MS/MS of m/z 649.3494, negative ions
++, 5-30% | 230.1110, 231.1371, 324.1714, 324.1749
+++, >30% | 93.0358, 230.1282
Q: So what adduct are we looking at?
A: [2M-H]-
Q: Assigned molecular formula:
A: C19H23N3O2
Q: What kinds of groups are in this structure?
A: amide, benzene ring, pyrazole
Q: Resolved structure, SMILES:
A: O=C(NC1CCC(Oc2ccccc2)CC1)c1cc(C2CC2)[nH]n1
Q: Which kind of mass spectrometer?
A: Bruker timsTOF Pro 2
Q: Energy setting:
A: 60 eV
Q: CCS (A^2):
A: 273.1
